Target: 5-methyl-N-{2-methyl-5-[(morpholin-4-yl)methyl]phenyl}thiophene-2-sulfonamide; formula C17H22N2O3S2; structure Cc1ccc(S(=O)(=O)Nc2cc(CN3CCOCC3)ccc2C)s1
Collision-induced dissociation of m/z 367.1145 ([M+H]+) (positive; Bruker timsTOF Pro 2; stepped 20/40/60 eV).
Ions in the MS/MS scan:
strong (>30%): 91.0548 [C7H7+] 201.0613 216.0849 280.0468 [C13H14NO2S2+] 367.1152 [C17H23N2O3S2+]
medium (5-30%): 85.0116 [C4H5S+] 97.0112 [C5H5S+] 113.0062 118.0658 [C8H8N+] 119.0734 [C8H9N+] 160.9732 [C5H5O2S2+] 168.0815 182.0972 183.1046 184.0349 186.0382 189.0741 199.0577 200.0547 246.0592
Collision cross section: 181.7
